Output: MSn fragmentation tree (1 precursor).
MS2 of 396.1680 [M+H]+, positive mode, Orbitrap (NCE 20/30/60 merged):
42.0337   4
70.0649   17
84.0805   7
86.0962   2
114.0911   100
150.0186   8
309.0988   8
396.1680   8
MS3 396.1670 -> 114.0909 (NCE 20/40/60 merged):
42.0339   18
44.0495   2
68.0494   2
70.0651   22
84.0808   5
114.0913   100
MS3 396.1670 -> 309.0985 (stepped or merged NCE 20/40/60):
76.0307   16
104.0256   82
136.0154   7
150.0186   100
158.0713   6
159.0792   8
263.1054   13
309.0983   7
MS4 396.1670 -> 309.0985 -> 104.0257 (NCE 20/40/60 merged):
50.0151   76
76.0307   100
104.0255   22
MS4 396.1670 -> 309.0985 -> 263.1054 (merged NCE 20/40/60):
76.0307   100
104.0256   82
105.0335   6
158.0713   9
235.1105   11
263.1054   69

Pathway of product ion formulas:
C20H22N5O4+ -(C14H10N4O3)-> C6H12NO+
C20H22N5O4+ -(C4H9NO)-> C16H13N4O3+ -(C9H9N4O2)-> C7H4O+
C20H22N5O4+ -(C4H9NO)-> C16H13N4O3+ -(NO2)-> C16H13N3O+
Q: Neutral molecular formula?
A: C20H21N5O4
Q: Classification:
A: Organoheterocyclic compounds > Benzimidazoles
Q: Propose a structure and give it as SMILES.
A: O=C(Nc1nc2ccccc2n1CCN1CCOCC1)c1cccc([N+](=O)[O-])c1
Q: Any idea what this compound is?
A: IRAK-1-4 Inhibitor I
